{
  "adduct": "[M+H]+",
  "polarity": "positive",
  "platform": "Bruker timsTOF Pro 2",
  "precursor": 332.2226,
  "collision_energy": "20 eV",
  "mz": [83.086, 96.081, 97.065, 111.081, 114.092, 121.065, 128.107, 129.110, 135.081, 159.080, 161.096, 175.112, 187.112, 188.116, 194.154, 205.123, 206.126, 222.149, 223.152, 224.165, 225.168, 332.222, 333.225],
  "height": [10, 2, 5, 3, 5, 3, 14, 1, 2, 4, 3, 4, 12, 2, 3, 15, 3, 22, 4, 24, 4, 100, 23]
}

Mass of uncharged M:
331.2147
Formula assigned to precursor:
C20H30NO3+
Annotated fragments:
224.165 C13H22NO2+; 222.149 C13H20NO2+; 205.123 C13H17O2+; 187.112 C13H15O+; 128.107 C7H14NO+
Looking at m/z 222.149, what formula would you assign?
C13H20NO2+
Lost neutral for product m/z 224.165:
C7H8O
Based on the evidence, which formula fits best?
C20H29NO3
In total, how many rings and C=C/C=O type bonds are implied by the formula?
7
Groups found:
amide; methoxy; benzene ring
Candidate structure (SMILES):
COc1ccccc1C1(CNC(=O)C2CCCCC2)CCOCC1
